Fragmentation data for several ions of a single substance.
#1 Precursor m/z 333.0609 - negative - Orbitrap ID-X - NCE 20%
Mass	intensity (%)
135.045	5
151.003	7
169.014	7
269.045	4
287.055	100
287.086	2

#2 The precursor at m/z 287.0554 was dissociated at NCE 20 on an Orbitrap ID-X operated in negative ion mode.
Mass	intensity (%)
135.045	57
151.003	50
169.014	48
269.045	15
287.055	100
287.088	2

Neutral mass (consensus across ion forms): 288.0627 from 333.0609 as [M+HCOO]-, 288.0627 from 287.0554 as [M-H]-
formula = C15H12O6
fragments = from the [M-H]- precursor, 269.045 C15H9O5-, 151.003 C7H3O4-, 135.045 C8H7O2-
np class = Shikimates and Phenylpropanoids / Flavonoids
smiles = O=C1CC(c2ccc(O)c(O)c2)Oc2c1ccc(O)c2O
name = Isookanin
